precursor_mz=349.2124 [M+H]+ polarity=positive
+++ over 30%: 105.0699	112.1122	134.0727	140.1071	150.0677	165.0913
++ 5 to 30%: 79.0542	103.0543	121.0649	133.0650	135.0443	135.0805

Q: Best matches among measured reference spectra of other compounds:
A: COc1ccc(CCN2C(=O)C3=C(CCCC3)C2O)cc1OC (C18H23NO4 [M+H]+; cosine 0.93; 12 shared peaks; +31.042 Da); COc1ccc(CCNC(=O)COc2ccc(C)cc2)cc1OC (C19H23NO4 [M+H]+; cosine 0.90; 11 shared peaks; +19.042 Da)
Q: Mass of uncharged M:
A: 348.2049
Q: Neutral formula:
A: C19H28N2O4
Q: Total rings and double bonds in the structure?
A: 7
Q: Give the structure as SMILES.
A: COc1ccc(C(C)NC(=O)CN2CCCCCCC2=O)cc1OC
Q: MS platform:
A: Orbitrap ID-X
Q: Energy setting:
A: NCE 60%
